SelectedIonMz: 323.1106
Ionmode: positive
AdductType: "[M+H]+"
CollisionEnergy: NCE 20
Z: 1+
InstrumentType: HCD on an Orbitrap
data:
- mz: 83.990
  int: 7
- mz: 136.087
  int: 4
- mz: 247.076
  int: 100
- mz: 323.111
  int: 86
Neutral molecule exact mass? 322.1034
Chemical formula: C13H18N6S2
What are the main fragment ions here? 247.076 C10H11N6S+
Which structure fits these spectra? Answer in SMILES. CCCSCc1nnc2sc(-c3cc(C(C)C)[nH]n3)nn12
